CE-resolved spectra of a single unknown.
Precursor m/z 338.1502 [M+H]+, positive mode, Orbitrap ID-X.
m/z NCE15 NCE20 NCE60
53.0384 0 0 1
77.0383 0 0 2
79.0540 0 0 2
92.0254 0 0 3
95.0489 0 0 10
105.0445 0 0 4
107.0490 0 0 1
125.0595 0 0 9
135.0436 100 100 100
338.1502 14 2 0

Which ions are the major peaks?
135.0436 C8H7O2+
What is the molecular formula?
C19H19N3O3
In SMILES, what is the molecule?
COc1ccc(C(=O)Nc2nnc(Cc3ccc(C)cc3C)o2)cc1
